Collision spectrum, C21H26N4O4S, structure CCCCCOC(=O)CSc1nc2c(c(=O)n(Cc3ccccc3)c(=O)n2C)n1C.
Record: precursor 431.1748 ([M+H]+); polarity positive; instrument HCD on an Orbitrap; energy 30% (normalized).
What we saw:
FAINT, up to 5% | 71.085
MODERATE, 5 to 30% | 431.175	343.086	315.091	302.084	283.050	91.054
INTENSE, over 30% | 361.097	301.076
